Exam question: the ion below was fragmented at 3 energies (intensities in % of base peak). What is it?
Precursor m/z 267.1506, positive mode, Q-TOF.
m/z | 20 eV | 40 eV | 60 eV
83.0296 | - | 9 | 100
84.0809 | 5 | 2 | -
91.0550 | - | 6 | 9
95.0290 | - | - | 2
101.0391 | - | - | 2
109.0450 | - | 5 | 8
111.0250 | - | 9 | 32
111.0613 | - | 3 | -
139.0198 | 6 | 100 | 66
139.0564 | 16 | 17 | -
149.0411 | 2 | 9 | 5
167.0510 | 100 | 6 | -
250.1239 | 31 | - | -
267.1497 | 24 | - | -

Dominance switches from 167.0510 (C9H8FO2+) to 83.0296 (C5H4F+) across the collision energy range.
1. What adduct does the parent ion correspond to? [M+H]+
2. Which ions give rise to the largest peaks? 250.1239 C14H17FNO2+, 167.0510 C9H8FO2+, 139.0564 C8H8FO+, 139.0198 C7H4FO2+, 111.0250 C6H4FO+, 83.0296 C5H4F+
3. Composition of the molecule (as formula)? C14H19FN2O2
4. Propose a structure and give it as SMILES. CCOc1c(F)cccc1C(=O)N1CCCC(N)C1
